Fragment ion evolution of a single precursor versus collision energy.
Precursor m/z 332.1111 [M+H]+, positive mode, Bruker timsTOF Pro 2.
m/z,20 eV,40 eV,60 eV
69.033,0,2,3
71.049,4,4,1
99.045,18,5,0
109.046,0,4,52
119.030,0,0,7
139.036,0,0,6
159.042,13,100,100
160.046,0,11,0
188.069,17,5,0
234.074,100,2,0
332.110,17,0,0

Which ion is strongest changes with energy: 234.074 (C10H11F3NO2+) at the low end, 159.042 (C8H6F3+) at the high end.
Which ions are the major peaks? 234.074 C10H11F3NO2+; 188.069 C9H9F3N+; 159.042 C8H6F3+; 99.045 C5H7O2+
Give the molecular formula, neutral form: C15H16F3NO4
Assigned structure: O=C(O)CN(Cc1ccc(C(F)(F)F)cc1)C(=O)C1CCOC1
